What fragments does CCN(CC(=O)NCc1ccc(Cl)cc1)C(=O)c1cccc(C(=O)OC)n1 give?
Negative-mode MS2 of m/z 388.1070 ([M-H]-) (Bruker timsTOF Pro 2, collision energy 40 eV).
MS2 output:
116.0392/4
117.0441/6
165.0722/7
196.0530/9
207.0903/8
222.0195/100
223.0278/16
251.0617/5
CCS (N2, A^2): 197.6
